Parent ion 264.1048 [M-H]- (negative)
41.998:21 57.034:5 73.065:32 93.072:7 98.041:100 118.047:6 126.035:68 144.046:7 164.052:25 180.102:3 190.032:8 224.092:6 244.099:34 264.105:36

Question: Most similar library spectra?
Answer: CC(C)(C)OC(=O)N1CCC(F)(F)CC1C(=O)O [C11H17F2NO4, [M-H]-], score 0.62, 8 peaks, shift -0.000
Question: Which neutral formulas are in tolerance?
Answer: C7H16FN7OS (-0.1 ppm), C11H17F2NO4 (-1.8 ppm), C9H20ClN5S (-2.7 ppm), C12H18F3NS (+3.3 ppm), C10H15N7S (+4.2 ppm); 7 CHNOPSFCl formulas within 5 ppm
Question: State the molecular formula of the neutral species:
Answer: C11H17F2NO4
Question: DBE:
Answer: 3
Question: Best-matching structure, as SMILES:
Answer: CC(C)(C)OC(=O)N1CC(F)(F)CC1(C)C(=O)O
Question: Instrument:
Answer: Orbitrap ID-X
Question: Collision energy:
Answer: NCE 30%
